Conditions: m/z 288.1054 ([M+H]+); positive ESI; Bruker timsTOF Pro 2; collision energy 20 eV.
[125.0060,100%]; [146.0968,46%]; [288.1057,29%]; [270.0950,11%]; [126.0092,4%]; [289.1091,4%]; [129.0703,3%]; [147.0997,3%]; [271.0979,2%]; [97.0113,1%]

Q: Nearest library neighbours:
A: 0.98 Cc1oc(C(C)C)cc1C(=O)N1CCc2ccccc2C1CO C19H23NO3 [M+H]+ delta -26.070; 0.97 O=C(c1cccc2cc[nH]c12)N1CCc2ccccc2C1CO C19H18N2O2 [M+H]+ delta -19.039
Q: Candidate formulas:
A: C16H17NO2S (+0.4 ppm), C11H17F4NOS (+5.0 ppm), C13H16ClF2N3 (-6.8 ppm), C10H22ClNO4S (+8.1 ppm), C12H17NO7 (-8.3 ppm); 32 CHNOPSFCl formulas within 10 ppm
Q: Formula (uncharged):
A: C16H17NO2S
Q: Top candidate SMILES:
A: O=C(c1cscc1C)N1CCc2ccccc2C1CO
